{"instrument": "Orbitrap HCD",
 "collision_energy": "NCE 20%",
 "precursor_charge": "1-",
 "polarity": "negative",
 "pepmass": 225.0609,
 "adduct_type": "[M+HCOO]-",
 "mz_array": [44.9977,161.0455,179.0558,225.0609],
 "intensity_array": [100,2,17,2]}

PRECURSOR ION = C7H13O8-
FORMULA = C6H12O6
RDBE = 1
CLASS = Organooxygen compounds / Alcohols and polyols
SMILES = OC1C(O)C(O)C(O)C(O)C1O
NAME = inositol
